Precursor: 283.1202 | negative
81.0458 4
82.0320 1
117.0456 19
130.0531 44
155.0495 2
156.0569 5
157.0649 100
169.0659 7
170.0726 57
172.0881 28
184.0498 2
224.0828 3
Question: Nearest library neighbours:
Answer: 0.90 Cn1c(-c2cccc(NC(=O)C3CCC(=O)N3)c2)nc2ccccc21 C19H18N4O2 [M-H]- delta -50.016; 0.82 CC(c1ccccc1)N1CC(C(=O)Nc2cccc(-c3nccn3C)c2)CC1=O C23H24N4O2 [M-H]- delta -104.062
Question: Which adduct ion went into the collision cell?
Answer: [M-H]-
Question: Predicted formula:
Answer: C15H16N4O2
Question: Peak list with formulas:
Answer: 172.0881 C10H10N3-, 170.0726 C10H8N3-, 130.0531 C8H6N2-
Question: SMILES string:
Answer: Cn1ccnc1-c1cccc(NC(=O)C2CNC(=O)C2)c1
Question: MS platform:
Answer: Bruker timsTOF Pro 2
Question: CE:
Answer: 60 eV
Question: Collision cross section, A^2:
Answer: 171.3
